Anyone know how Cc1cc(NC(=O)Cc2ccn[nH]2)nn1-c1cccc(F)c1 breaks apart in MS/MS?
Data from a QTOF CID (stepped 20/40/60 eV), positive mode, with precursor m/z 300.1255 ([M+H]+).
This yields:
<pre>
81.045: 19 = C4H5N2+
135.049: 4
136.056: 3
148.056: 6
150.065: 3
151.067: 3
175.068: 2 = C10H8FN2+
192.094: 100 = C10H11FN3+
282.116: 8 = C15H13FN5+
300.126: 19 = C15H15FN5O+
</pre>
